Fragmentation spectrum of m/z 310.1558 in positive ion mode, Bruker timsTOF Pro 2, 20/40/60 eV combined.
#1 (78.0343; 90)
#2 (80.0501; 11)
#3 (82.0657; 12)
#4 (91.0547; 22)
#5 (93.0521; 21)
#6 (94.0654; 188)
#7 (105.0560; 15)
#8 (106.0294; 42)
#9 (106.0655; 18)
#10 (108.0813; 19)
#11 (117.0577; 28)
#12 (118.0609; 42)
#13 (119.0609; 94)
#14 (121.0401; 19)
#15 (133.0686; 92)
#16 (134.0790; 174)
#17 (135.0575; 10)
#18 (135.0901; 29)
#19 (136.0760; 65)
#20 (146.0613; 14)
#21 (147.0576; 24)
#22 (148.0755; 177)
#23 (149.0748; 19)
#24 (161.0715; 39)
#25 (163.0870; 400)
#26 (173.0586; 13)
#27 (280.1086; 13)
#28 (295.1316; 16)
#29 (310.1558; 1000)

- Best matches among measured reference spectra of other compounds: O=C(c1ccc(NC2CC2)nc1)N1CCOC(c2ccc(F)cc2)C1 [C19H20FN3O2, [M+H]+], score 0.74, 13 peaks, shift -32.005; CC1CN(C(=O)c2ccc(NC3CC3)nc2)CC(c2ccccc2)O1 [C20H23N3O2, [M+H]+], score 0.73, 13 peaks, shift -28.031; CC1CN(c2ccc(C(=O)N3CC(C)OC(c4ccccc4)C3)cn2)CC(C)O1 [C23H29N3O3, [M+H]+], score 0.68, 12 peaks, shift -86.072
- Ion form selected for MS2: [M+H]+
- Monoisotopic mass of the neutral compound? 309.1477
- Formula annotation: C18H19N3O2
- What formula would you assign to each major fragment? 163.0870 C9H11N2O+, 148.0755 C9H10NO+, 136.0760 C8H10NO+, 119.0609 C7H7N2+, 78.0343 C5H4N+
- Which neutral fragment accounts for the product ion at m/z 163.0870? C9H9NO
- Hallmark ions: 91.0547 = benzyl/tropylium
- What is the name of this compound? N-cyclopropyl-5-(4-methoxy-2,3-dihydro-1H-isoindole-2-carbonyl)pyridin-2-amine
- What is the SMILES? COc1cccc2c1CN(C(=O)c1ccc(NC3CC3)nc1)C2
